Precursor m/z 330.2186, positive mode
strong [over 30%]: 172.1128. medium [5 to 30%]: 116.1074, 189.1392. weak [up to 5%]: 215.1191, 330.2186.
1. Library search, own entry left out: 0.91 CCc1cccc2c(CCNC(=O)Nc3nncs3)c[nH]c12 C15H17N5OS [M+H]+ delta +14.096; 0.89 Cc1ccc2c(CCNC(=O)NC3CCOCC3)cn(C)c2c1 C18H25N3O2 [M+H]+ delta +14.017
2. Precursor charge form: [M+H]+
3. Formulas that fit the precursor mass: C14H30F3N3S (+0.2 ppm), C18H32ClNO2 (-2.5 ppm), C19H27N3O2 (+3.0 ppm), C13H29F2N3O4 (-3.9 ppm), C12H24FN9O (+7.7 ppm); 19 CHNOPSFCl formulas within 10 ppm
4. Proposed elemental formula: C19H27N3O2
5. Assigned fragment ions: 215.1191 C13H15N2O+; 189.1392 C12H17N2+; 172.1128 C12H14N+; 116.1074 C6H14NO+
6. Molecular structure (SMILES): N(C(=O)NCCc1c[nH]c2c(CC)cccc12)C1CCC(O)CC1
7. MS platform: Bruker timsTOF Pro 2
8. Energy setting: 20 eV
9. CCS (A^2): 181.7
